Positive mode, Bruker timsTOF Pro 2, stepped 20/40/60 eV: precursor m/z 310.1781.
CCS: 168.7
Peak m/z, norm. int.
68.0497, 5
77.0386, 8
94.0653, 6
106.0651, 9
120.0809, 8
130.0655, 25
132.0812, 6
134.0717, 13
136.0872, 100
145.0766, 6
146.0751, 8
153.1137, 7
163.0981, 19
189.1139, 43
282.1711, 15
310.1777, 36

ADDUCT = [M+H]+
NEUTRAL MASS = 309.1702
FORMULA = C16H19N7
DIAGNOSTIC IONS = 77.0386 = phenyl
SMILES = Cc1nc2n(n1)CC(NCc1cn(-c3ccccc3)nn1)CC2
